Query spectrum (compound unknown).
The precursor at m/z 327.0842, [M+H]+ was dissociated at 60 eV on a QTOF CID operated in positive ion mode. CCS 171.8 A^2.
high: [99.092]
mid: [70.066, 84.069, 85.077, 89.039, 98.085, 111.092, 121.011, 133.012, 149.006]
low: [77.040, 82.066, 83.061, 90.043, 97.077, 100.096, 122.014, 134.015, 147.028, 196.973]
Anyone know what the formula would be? C14H18N2O3S2. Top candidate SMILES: CN1CCN(S(=O)(=O)c2csc3ccccc23)C(CO)C1.
